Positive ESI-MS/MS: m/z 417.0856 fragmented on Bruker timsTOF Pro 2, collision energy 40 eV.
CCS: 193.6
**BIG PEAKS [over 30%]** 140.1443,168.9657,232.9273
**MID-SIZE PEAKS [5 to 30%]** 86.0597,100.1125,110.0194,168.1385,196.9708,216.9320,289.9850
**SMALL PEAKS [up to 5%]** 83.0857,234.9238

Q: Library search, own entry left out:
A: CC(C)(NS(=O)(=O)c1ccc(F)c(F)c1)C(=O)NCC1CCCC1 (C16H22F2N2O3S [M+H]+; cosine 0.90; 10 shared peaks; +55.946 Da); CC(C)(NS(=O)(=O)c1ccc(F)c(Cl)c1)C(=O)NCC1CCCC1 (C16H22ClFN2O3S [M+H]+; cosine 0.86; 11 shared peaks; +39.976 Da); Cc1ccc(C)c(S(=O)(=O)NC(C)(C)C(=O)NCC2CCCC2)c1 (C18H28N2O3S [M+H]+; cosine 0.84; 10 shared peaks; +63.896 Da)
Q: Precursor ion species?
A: [M+H]+
Q: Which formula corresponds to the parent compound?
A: C17H25BrN2O3S
Q: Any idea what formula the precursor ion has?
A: C17H26BrN2O3S+
Q: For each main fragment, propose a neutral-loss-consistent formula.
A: 289.9850 C10H13BrNO2S+; 232.9273 C7H6BrO2S+; 168.9657 C7H6Br+; 168.1385 C10H18NO+; 140.1443 C9H18N+
Q: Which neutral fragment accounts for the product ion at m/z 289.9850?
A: C7H13NO
Q: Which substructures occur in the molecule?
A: amide; sulfonamide; benzene ring; aryl bromide
Q: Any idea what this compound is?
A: 2-(4-bromo-2-methylbenzenesulfonamido)-N-(cyclopentylmethyl)-2-methylpropanamide
Q: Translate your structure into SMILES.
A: Cc1cc(Br)ccc1S(=O)(=O)NC(C)(C)C(=O)NCC1CCCC1
